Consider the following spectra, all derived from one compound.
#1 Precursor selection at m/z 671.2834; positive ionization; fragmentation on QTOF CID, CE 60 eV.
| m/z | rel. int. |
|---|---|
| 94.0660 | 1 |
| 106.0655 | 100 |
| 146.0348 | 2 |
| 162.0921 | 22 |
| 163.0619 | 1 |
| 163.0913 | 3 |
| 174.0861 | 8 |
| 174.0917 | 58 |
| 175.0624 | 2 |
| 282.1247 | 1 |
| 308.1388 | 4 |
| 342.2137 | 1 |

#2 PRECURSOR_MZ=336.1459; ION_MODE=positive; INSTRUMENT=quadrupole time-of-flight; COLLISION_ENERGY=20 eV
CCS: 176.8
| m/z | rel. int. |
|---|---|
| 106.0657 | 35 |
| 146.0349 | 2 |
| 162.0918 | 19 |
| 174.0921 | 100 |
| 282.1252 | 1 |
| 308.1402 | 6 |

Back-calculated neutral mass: 335.1381 from 671.2834 as [2M+H]+, 335.1386 from 336.1459 as [M+H]+.
{"formula": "C18H17N5O2", "fragments": "from the [2M+H]+ precursor, 174.0917 C11H12NO+; 162.0921 C10H12NO+; 106.0655 C7H8N+", "smiles": "O=C(NCc1ccc(NC(=O)C2CC2)cc1)c1ccc2[nH]nnc2c1"}
